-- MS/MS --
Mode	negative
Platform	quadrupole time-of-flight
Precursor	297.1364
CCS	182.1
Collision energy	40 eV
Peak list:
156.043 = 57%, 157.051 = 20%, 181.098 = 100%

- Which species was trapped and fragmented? [M-H]-
- Anyone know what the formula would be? C16H18N4O2
- Peak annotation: 181.098 C9H13N2O2-; 157.051 C8H5N4-
- how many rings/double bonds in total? 10
- SMILES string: CC1CC(c2nc(-c3ccnc4[nH]ccc34)no2)CC(C)O1
